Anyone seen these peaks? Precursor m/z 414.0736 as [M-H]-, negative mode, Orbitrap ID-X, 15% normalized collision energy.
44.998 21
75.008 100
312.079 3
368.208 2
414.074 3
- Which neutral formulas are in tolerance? C18H17F3NO5P (+3.0 ppm), C21H18ClNO6 (-3.3 ppm), C18H12F3N7S (-4.4 ppm); 118 CHNOPSFCl formulas within 5 ppm
- State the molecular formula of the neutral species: C21H18ClNO6
- Class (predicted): Organoheterocyclic compounds > Indoles and derivatives > Benzoylindoles
- Structural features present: carboxylic acid; ester; methoxy; benzene ring; indole; aryl chloride
- Best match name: acemetacin
- Assigned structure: c1(CC(=O)OCC(=O)O)c(C)n(C(=O)c2ccc(Cl)cc2)c2ccc(OC)cc12
